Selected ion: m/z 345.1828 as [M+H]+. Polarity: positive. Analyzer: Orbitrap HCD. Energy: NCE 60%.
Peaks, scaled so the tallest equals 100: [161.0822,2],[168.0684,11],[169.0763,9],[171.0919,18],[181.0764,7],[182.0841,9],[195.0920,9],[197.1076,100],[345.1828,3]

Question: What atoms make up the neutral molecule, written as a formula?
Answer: C20H20N6
Question: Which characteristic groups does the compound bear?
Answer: aniline nitrogen; pyridine; piperidine; imidazole
Question: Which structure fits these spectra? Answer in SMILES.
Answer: Cn1c(N2CCC(c3ccc4cccnc4n3)CC2)nc2cccnc21
